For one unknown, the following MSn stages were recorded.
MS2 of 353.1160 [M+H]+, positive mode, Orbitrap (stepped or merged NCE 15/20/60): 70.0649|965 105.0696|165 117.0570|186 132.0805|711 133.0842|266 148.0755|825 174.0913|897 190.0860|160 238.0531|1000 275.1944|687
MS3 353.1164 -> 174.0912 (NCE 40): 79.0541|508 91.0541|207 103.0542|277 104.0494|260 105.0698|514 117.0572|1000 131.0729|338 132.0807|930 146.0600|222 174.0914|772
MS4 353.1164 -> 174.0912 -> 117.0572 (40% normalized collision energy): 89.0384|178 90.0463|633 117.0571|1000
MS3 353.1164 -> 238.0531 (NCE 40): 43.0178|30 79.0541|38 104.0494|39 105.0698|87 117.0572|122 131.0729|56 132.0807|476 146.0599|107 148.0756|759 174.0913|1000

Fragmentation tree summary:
C16H21N2O5S+ -(C5H9NO4S)-> C11H12NO+ -(C3H5O)-> C8H7N+
C16H21N2O5S+ -(C5H9NO2)-> C11H12NO3S+
1. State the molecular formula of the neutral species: C16H20N2O5S
2. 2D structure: N(CC=C)(CC(=O)O)S(=O)(=O)c1ccc2c(c1)CCCN2C(C)=O
